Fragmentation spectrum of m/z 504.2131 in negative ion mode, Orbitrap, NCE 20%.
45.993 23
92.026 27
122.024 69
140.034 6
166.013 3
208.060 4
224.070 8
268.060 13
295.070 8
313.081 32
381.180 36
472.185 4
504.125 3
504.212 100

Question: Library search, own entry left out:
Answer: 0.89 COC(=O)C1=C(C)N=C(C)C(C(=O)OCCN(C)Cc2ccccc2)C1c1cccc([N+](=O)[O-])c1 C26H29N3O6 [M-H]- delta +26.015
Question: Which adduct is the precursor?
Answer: [M-H]-
Question: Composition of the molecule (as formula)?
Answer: C28H31N3O6
Question: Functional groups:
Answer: ester, methoxy, tertiary amine, nitro, benzene ring, piperidine
Question: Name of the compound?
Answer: Benidipine
Question: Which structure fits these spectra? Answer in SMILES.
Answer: COC(=O)C1=C(C)NC(C)=C(C(=O)OC2CCCN(Cc3ccccc3)C2)C1c1cccc([N+](=O)[O-])c1
